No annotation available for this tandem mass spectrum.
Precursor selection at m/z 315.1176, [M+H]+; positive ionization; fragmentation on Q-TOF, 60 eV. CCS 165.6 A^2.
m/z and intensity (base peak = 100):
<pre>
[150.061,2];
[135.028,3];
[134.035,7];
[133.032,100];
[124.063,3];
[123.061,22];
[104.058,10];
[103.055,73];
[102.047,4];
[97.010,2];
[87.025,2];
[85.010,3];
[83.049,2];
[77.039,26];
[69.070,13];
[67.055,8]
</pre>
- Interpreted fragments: 133.032 C5H9O2S+; 123.061 C8H8F+; 103.055 C8H7+; 77.039 C6H5+; 69.070 C5H9+; 67.055 C5H7+
- Fragment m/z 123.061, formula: C8H8F+
- What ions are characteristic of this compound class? 77.039 = phenyl
- Best-fit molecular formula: C14H19FN2O3S
- Structural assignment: O=C(NCCc1cccc(F)c1)NCC1CCS(=O)(=O)C1
